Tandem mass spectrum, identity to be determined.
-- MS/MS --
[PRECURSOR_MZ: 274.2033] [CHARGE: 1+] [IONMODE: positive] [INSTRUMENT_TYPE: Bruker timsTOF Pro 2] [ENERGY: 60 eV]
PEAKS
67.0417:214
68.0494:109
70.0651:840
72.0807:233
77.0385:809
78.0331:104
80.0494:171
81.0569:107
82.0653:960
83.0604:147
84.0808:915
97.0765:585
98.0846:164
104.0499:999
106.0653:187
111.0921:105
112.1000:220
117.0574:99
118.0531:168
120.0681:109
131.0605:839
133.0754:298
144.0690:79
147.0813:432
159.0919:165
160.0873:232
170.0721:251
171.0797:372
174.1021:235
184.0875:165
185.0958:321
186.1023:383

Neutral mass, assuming [M+H]+: 274.2033 - 1.0073 = 273.1960 Da.
Even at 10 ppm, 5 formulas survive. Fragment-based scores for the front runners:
C12H24FN5O -1.7 ppm, 47%
C15H23N5 +2.5 ppm, 96%
C14H28ClN3 -4.2 ppm, 46%
C14H27NO4 +7.4 ppm, 33%
C12H27N5S -9.9 ppm, 47%
Top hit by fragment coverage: C15H23N5 [+2.5 ppm, RDBE 7]
Identify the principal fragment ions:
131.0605 C8H7N2+, loss of C7H17N3
104.0499 C7H6N+, loss of C8H18N4
84.0808 C5H10N+, loss of C10H14N4
82.0653 C5H8N+, loss of C10H16N4
70.0651 C4H8N+, loss of C11H16N4
Fragment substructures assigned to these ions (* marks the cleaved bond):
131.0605 *c1nc(C)cc(C)c1C#N
104.0499 *c1nc(C)cc(C)c1*
70.0651 *CCN(C)C*
Structure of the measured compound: 2-{[(1,4-dimethylpiperazin-2-yl)methyl]amino}-4,6-dimethylpyridine-3-carbonitrile, C15H23N5, Cc1cc(C)c(C#N)c(NCC2CN(C)CCN2C)n1.
